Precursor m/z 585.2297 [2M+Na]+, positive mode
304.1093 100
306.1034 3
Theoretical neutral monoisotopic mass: 281.1198
Molecular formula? C13H19N3O2S
MS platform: Bruker timsTOF Pro 2
Which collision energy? 20 eV
CCS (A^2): 247.7
